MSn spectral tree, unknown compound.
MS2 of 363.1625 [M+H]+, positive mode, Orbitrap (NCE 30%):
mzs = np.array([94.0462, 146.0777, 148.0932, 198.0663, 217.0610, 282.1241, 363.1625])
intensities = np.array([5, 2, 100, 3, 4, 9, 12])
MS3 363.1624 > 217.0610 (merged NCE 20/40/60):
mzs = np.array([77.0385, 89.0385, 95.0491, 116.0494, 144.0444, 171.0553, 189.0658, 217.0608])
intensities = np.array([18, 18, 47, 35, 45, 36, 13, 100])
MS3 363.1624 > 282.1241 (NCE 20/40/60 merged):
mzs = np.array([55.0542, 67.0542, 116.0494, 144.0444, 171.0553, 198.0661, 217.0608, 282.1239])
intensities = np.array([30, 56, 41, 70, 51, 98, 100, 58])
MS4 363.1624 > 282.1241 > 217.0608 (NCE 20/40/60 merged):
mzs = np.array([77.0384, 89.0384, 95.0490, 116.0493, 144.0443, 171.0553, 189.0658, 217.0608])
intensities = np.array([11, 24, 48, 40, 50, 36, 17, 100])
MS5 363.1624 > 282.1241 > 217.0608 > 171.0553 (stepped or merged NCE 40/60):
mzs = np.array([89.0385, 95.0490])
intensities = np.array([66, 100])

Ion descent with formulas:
C18H21F2N4O2+ -(C2H5F2N)-> C16H16N3O2+
formula: C18H20F2N4O2
smiles: O=C(NC1CCN(CC(F)F)CC1)c1cnc(Oc2ccccc2)cn1
